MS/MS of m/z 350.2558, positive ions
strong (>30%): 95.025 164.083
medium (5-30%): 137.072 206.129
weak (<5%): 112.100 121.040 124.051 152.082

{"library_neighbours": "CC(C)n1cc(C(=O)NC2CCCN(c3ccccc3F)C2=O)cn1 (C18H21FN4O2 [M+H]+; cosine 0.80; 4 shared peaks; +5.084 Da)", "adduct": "[M+H]+", "neutral_mass": "349.2478", "formula": "C18H31N5O2", "precursor_ion": "C18H32N5O2+", "rdbe": "6", "smiles": "CCN(CC)C(=O)CN1CCCN(C(=O)c2ccnn2C(C)C)CC1", "instrument": "Bruker timsTOF Pro 2", "collision_energy": "60 eV", "ccs": "188.4"}
